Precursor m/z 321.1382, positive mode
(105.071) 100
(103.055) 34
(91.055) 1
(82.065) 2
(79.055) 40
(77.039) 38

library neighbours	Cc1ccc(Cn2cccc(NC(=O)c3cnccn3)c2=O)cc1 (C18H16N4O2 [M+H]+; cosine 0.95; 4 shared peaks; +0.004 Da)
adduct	[M+H]+
candidate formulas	C9H19F3N4O5 (+0.5 ppm), C15H20N4O2S (+0.7 ppm), C12H24ClF3N2S (+2.6 ppm), C9H22F2N4O4S (-6.4 ppm); 47 CHNOPSFCl formulas within 10 ppm
formula	C15H20N4O2S
fragments	105.071 C8H9+, 103.055 C8H7+, 77.039 C6H5+
diagnostic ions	77.039 = phenyl
name	1-(2,4-dimethylbenzenesulfonyl)-3-(1H-1,2,3-triazol-1-yl)piperidine
smiles	Cc1ccc(S(=O)(=O)N2CCCC(n3ccnn3)C2)c(C)c1
instrument	Bruker timsTOF Pro 2
collision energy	60 eV
ccs	173.1
